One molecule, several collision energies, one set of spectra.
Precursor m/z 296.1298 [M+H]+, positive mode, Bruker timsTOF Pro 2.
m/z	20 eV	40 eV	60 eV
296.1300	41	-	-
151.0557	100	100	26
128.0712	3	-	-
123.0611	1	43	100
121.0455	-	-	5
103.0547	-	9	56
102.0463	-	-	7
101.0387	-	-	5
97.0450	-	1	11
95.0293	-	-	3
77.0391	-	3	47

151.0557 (C9H8FO+) rules the low-energy spectrum, and 123.0611 (C8H8F+) rules the high-energy one.
What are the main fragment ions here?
151.0557 C9H8FO+; 123.0611 C8H8F+; 103.0547 C8H7+; 77.0391 C6H5+
Which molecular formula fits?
C15H18FNO4
Name:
1-(4-fluoro-3,5-dimethylbenzoyl)-4-hydroxypiperidine-4-carboxylic acid
Output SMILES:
Cc1cc(C(=O)N2CCC(O)(C(=O)O)CC2)cc(C)c1F
